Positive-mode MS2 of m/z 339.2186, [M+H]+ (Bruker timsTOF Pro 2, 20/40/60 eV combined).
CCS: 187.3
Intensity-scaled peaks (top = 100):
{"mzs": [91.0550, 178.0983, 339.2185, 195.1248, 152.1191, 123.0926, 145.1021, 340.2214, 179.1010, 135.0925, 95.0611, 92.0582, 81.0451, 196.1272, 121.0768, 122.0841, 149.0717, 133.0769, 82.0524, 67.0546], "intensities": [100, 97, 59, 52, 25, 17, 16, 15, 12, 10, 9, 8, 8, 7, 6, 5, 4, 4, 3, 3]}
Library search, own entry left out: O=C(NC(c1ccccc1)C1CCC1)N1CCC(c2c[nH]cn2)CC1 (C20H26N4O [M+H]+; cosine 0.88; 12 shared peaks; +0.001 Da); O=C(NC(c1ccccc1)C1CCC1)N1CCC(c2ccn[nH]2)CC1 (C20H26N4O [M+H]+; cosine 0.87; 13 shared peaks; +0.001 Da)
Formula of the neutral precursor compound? C20H26N4O
Note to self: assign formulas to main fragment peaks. 195.1248 C9H15N4O+, 178.0983 C9H12N3O+, 152.1191 C8H14N3+, 123.0926 C7H11N2+, 91.0550 C7H7+
Neutral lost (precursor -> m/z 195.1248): C11H12
What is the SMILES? O=C(NC(c1ccccc1)C1CCC1)N1CCCC(c2ncc[nH]2)C1
